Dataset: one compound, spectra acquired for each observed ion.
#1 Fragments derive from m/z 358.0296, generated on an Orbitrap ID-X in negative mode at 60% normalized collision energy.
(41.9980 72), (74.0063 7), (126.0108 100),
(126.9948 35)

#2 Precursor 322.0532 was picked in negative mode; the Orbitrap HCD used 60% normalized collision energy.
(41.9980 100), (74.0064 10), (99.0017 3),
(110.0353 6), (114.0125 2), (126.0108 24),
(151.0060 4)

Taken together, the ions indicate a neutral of 323.0602 from 358.0296 as [M+Cl]-; 323.0605 from 322.0532 as [M-H]-.
{"formula": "C13H14ClN5OS", "fragments": "from the [M-H]- precursor, 110.0353 C4H4N3O-, 99.0017 C3H3N2S-, 41.9980 CNO-", "smiles": "c1(N2CC(NC(=O)Nc3cccc(Cl)c3)C2)nnc(C)s1"}
